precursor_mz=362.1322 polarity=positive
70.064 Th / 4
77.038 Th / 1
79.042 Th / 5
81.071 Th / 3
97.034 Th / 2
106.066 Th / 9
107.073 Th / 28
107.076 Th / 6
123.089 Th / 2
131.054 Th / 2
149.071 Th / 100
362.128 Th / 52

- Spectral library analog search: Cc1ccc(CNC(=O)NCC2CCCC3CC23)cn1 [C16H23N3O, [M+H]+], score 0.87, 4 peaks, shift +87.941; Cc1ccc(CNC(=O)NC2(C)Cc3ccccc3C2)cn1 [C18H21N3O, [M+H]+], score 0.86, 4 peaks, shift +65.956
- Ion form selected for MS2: [M+H]+
- Elemental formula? C18H17F2N3O3
- Major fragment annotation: 149.071 C8H9N2O+, 107.073 C7H9N+, 79.042 C5H5N+, 70.064 C4H8N+
- Structure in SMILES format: Cc1cnccc1CNC(=O)N1CC2Oc3c(F)ccc(F)c3OC2C1
- Instrument: Bruker timsTOF Pro 2
- Which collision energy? 20/40/60 eV combined
- Collision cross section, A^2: 174.2
